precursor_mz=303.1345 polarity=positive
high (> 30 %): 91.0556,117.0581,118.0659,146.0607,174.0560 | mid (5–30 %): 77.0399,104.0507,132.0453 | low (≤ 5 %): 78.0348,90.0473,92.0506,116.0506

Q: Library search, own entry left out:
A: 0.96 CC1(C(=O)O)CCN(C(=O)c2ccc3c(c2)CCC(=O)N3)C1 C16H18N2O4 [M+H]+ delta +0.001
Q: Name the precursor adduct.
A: [M+H]+
Q: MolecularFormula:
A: C16H18N2O4
Q: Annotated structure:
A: O=C1CCc2cc(C(=O)N3CCCC(C(=O)O)C3)ccc2N1
Q: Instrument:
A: Bruker timsTOF Pro 2
Q: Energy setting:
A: 60 eV
Q: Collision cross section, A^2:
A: 172.5
